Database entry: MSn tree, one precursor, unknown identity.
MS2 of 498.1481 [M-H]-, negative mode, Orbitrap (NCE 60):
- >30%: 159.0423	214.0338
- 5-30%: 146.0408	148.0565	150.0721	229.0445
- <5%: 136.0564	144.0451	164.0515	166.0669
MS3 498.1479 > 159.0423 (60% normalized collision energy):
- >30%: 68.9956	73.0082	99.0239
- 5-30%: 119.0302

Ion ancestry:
C23H24F4N3O3S- -(C15H18FN3O3S)-> C8H6F3-
Empirical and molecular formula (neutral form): C23H25F4N3O3S
Top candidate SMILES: O=C(C(Cc1cccc(C(F)(F)F)c1)NS(=O)(=O)c1cc(F)c2c(c1)CCNC2)N1CCCC1
Name: PFI-2
